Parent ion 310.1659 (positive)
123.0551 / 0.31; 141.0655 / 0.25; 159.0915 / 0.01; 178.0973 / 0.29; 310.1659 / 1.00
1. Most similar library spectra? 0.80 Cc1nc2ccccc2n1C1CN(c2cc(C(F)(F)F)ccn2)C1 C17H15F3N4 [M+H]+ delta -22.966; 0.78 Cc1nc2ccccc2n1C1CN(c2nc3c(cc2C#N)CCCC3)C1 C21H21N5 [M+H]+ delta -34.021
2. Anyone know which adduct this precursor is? [M+H]+
3. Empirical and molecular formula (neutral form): C17H19N5O
4. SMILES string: Cc1cc(C(=O)N2CC(n3c(C)nc4ccccc43)C2)nn1C
5. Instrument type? Orbitrap ID-X
6. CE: 20% (normalized)
